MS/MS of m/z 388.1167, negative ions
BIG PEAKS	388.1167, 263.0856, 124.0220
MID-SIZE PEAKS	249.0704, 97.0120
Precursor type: [M-H]-. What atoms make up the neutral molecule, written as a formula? C19H23N3O2S2. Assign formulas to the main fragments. 263.0856 C13H15N2O2S-; 249.0704 C12H13N2O2S-; 124.0220 C6H6NS-; 97.0120 C5H5S-. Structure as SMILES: c1(C(=O)NC(CCC)C(=O)N2CCc3sccc3C2)scnc1C1CC1. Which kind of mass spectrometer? Bruker timsTOF Pro 2. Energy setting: 20 eV. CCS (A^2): 193.3.
